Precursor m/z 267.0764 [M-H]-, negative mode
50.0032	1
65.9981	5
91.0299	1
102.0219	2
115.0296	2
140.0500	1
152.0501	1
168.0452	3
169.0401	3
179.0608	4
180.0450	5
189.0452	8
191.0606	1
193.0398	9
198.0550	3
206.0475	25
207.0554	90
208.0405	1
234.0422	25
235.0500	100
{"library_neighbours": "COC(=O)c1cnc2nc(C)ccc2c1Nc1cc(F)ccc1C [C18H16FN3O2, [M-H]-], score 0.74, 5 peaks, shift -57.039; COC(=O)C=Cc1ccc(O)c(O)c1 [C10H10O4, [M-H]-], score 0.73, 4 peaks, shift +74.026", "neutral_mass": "268.0848", "formula": "C15H12N2O3", "class": "Isoquinolones and derivatives", "groups": "ester; methoxy; benzene ring; pyridine", "smiles": "COC(=O)c1[nH]c(=O)c2ccccc2c1-c1ccc[nH]1", "instrument": "Orbitrap ID-X", "collision_energy": "NCE 60%"}
